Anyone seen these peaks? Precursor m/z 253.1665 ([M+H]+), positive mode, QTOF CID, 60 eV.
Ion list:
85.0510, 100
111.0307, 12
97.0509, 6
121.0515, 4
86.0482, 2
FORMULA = C12H20N4O2
GROUPS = amide, methoxy
SMILES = COCCC(=O)Nc1ncn(C2CCCCC2)n1
